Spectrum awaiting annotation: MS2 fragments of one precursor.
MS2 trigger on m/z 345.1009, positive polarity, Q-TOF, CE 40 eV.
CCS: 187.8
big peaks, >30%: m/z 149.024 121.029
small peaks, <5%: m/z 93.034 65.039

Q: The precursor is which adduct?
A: [M+H]+
Q: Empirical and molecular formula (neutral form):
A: C18H17ClN2O3
Q: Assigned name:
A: 3-[4-(3-chlorophenyl)piperazine-1-carbonyl]benzoic acid
Q: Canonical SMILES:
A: O=C(O)c1cccc(C(=O)N2CCN(c3cccc(Cl)c3)CC2)c1
